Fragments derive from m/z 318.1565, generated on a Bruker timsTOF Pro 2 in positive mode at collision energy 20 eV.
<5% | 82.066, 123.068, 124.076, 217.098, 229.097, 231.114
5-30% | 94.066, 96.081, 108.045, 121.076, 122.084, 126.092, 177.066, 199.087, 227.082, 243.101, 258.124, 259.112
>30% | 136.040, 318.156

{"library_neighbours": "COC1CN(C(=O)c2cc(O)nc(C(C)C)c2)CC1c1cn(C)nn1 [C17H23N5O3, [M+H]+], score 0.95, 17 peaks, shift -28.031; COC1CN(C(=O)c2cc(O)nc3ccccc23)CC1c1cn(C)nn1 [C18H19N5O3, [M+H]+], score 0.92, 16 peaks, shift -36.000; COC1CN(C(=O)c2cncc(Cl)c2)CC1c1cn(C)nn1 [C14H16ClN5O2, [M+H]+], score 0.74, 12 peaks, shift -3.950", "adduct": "[M+H]+", "neutral_mass": "317.1488", "candidate_formulas": "C15H19N5O3 (+1.4 ppm), C10H19F4N5O2 (+5.5 ppm), C12H23N5O3S (-9.3 ppm); 31 CHNOPSFCl formulas within 10 ppm", "formula": "C15H19N5O3", "fragments": "136.040 C7H6NO2+; 122.084 C7H10N2+; 121.076 C7H9N2+", "smiles": "COC1CN(C(=O)c2cc(C)nc(O)c2)CC1c1cn(C)nn1"}
